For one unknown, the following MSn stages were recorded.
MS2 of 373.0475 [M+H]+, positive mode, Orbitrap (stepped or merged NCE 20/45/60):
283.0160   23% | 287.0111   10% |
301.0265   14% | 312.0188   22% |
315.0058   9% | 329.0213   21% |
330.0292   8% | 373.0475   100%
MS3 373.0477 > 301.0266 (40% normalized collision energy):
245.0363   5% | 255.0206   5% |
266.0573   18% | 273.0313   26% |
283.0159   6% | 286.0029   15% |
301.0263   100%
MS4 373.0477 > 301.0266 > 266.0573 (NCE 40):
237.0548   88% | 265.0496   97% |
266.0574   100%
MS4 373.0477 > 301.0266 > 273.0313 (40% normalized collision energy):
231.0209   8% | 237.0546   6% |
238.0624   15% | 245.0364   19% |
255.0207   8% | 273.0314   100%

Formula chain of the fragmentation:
C19H14ClO6+ -(C3H4O2)-> C16H10ClO4+ -(Cl)-> C16H10O4+
C19H14ClO6+ -(C3H4O2)-> C16H10ClO4+ -(CO)-> C15H10ClO3+
formula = C19H13ClO6
class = 1-benzopyrans
np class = Polyketides > Xanthones
name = Austocystin A
smiles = COc1c(Cl)ccc2oc3cc4c(c(OC)c3c(=O)c12)C1C=COC1O4
main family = Trichocomaceae
